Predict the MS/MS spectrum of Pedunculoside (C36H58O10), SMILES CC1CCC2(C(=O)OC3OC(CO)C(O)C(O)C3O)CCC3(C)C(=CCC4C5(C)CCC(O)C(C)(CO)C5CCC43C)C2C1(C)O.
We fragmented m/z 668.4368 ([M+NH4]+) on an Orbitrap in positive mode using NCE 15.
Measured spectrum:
  189.1637 : 34 = C14H21+
  207.1742 : 59 = C14H23O+
  407.3317 : 17 = C29H43O+
  413.3052 : 23 = C27H41O3+
  435.3264 : 44 = C30H43O2+
  453.3363 : 100 = C30H45O3+
  471.3469 : 43 = C30H47O4+
  489.3575 : 18 = C30H49O5+
